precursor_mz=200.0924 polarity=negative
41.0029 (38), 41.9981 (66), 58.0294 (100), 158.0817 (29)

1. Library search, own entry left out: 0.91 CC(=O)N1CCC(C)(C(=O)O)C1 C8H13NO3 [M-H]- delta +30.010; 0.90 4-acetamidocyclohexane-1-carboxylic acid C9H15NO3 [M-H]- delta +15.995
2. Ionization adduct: [M-H]-
3. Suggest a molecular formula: C9H15NO4
4. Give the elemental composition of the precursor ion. C9H14NO4-
5. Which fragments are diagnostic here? 41.9981 = cyanate
6. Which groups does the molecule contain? carboxylic acid, amide
7. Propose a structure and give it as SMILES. CC(=O)NC(C(=O)O)C1CCOCC1
8. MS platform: Orbitrap ID-X
9. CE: NCE 60%
